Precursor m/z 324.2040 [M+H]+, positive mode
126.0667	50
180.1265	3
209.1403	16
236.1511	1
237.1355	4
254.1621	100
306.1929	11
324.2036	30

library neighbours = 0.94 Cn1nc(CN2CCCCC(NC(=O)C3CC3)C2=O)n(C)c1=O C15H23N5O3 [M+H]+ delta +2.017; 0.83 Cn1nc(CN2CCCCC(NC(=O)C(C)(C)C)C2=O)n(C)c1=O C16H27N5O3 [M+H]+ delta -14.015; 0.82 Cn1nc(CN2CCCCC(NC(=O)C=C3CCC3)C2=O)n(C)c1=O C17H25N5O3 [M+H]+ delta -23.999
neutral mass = 323.1957
formula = C15H25N5O3
name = N-{1-[(1,4-dimethyl-5-oxo-4,5-dihydro-1H-1,2,4-triazol-3-yl)methyl]-2-oxoazepan-3-yl}-2-methylpropanamide
smiles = CC(C)C(=O)NC1CCCCN(Cc2nn(C)c(=O)n2C)C1=O
instrument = Bruker timsTOF Pro 2
collision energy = 20 eV
ccs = 175.4
